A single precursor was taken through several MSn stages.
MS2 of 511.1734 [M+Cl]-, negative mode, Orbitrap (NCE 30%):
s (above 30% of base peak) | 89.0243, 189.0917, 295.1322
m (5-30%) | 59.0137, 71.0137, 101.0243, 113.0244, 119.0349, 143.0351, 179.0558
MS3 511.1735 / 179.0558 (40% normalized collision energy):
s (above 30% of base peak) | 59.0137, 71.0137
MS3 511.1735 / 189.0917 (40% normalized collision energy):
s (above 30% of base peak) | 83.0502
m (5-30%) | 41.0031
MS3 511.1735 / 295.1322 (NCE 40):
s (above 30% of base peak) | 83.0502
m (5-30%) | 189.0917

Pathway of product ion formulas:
C25H32ClO9-, minus C19H21ClO3 gives C6H11O6-
C25H32ClO9-, minus C13H19ClO7 gives C12H13O2-
Which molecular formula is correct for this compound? C25H32O9
Any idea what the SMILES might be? O=C(CCc1ccc(O)cc1)CC(CCc1ccc(O)cc1)OC1OC(CO)C(O)C(O)C1O
Name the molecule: 1,7-bis(4-hydroxyphenyl)-5-[(2R,3R,4S,5S,6R)-3,4,5-trihydroxy-6-(hydroxymethyl)oxan-2-yl]oxyheptan-3-one
Which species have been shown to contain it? Betula platyphylla, Betula pendula and 12 more
